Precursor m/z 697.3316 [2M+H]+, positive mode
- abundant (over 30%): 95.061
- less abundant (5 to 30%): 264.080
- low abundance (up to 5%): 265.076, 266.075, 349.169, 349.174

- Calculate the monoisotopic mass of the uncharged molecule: 348.1620
- Neutral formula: C17H24N4O2S
- Annotated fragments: 95.061 C5H7N2+
- Connectivity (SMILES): Cc1ccc(S(=O)(=O)N2CCCCC2)cc1NCc1nccn1C
- Which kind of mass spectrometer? Bruker timsTOF Pro 2
- Energy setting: 60 eV
- Collision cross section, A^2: 250.8
